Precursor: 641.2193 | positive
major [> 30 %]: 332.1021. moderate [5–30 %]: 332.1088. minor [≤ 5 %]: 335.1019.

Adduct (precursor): [2M+Na]+. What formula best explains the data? C14H19N3O3S. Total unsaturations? 7. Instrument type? Bruker timsTOF Pro 2. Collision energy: 20 eV. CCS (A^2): 259.7.
